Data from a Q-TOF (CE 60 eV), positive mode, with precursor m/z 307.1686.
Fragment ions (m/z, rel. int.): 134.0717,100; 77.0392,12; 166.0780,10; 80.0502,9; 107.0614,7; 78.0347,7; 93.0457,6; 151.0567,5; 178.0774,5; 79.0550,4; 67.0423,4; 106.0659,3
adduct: [M+H]+
neutral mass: 306.1604
precursor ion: C14H20FN6O+
fragments: 178.0774 C9H9FN3+, 166.0780 C8H9FN3+, 134.0717 C7H8N3+, 67.0423 C4H5N+
formula: C14H19FN6O
groups: methoxy; aniline nitrogen; pyrimidine; aryl fluoride
smiles: CCc1ncnc(NC2CCc3nc(COC)nn3C2)c1F
